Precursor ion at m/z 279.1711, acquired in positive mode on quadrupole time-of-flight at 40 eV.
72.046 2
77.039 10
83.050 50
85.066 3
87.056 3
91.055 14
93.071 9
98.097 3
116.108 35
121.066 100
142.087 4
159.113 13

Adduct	[M+H]+
Neutral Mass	278.1630
Formula	C15H22N2O3
Smiles	Cc1ccccc1OCCCN1CCOC(C(N)=O)C1
